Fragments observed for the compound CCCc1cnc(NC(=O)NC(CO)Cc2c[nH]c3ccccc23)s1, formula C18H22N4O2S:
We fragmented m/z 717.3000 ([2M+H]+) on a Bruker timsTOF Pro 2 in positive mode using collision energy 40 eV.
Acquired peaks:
**Abundant (over 30%)** 191.1186
**Less abundant (5 to 30%)** 174.0914 169.0427 130.0656 143.0647
**Low abundance (up to 5%)** 128.0509 130.0610
